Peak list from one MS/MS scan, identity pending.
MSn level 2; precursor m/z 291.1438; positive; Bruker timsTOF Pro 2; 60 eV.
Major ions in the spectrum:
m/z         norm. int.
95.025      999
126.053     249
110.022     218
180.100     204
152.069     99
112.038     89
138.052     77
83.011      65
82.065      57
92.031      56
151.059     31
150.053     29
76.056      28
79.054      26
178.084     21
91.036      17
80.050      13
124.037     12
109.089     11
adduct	[M+H]+
neutral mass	290.1354
precursor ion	C12H18F3N4O+
fragments	126.053 C4H7F3N+; 110.022 C3H3F3N+; 95.025 C4H3N2O+
formula	C12H17F3N4O
rdbe	5
groups	amide; tertiary amine; piperidine; pyrazole; trifluoromethyl
smiles	O=C(NCC1CCN(CC(F)(F)F)CC1)c1cc[nH]n1
